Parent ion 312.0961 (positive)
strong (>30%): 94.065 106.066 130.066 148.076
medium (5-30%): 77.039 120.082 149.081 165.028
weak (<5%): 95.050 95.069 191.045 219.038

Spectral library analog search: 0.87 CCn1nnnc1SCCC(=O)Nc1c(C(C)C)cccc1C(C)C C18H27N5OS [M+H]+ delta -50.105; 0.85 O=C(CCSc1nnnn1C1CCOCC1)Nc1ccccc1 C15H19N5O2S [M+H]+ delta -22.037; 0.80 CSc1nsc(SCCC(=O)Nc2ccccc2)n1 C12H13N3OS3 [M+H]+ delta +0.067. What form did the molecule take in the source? [M+H]+. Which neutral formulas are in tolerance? C14H12F3N3O2 (+2.1 ppm), C11H14ClN7O2 (-3.0 ppm), C14H18ClN3OS (+9.4 ppm); 53 CHNOPSFCl formulas within 10 ppm. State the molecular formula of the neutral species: C14H12F3N3O2. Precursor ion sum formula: C14H13F3N3O2+. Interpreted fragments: 165.028 C5H4F3N2O+, 130.066 C9H8N+, 106.066 C7H8N+, 94.065 C6H8N+, 77.039 C6H5+. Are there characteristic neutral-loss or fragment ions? 77.039 = phenyl. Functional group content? amide; benzene ring; trifluoromethyl. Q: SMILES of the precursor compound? O=C(CCn1nc(C(F)(F)F)ccc1=O)Nc1ccccc1. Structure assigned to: 3-[6-oxo-3-(trifluoromethyl)-1,6-dihydropyridazin-1-yl]-N-phenylpropanamide. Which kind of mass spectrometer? Bruker timsTOF Pro 2. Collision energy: 40 eV. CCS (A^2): 167.3.
